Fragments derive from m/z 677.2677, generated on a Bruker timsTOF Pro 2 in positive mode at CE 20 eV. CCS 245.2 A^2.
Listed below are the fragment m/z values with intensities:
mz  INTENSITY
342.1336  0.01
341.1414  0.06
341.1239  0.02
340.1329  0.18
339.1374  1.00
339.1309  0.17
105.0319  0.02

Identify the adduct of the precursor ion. [2M+H]+
Neutral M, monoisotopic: 338.1300
MolecularFormula: C16H22N2O4S
Which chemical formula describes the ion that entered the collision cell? C32H45N4O8S2+
Formula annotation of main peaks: 339.1374 C16H23N2O4S+
Identify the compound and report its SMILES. CCS(=O)(=O)CC(=O)NC1CCN(C(=O)c2ccccc2)CC1
